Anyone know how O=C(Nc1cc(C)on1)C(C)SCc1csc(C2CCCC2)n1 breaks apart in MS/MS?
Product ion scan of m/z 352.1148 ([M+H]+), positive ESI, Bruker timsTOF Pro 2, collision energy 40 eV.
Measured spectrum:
[
70.995; 8 [C3H3S+]
96.081; 7
98.006; 3 [C4H4NS+]
166.069; 100 [C9H12NS+]
168.066; 6
226.072; 4 [C11H16NS2+]
]
CCS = 180.2
